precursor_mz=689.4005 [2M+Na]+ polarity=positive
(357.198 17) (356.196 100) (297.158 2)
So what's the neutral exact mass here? 333.2052
What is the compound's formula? C18H27N3O3
Elucidated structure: C(C)(=O)NC(CC(=O)N1CCC(N)CC1C)c1ccc(OC)cc1
MS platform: Bruker timsTOF Pro 2
Energy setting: 60 eV
Collision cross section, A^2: 274.0
